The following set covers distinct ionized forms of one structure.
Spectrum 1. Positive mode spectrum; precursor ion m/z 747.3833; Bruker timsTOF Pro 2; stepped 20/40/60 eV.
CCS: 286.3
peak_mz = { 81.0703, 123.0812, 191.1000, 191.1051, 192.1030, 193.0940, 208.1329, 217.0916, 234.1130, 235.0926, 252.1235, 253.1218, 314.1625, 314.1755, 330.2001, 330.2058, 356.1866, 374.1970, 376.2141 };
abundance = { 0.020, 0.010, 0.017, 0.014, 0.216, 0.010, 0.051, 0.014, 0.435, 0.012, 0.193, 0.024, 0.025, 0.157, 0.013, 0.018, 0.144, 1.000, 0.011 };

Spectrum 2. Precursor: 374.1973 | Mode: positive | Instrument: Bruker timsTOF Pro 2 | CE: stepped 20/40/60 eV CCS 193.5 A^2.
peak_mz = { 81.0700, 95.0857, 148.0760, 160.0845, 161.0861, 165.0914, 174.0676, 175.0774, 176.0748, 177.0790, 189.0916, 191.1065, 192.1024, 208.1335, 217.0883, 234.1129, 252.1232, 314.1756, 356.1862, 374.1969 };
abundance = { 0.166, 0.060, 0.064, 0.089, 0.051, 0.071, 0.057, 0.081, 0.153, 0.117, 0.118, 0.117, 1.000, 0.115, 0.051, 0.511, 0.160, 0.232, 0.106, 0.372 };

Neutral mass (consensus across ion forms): 373.1880 from 747.3833 as [2M+H]+, 373.1900 from 374.1973 as [M+H]+
{"formula": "C21H27NO5", "fragments": "from the [2M+H]+ precursor, 374.1970 C21H28NO5+, 314.1755 C19H24NO3+, 252.1235 C13H18NO4+, 234.1130 C13H16NO3+, 192.1030 C11H14NO2+", "smiles": "COc1cc2c(cc1OC)C(CC(=O)O)N(C(=O)CC1C=CCCC1)CC2"}
